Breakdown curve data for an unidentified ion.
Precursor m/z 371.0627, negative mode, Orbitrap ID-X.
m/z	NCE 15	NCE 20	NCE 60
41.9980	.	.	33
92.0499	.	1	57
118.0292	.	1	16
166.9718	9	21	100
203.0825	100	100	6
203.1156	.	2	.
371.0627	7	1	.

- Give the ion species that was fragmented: [M-H]-
- Top-ranked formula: C19H17ClN2O2S
- Inferred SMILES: CC(C)NC(=O)c1cccc(NC(=O)c2sc3ccccc3c2Cl)c1
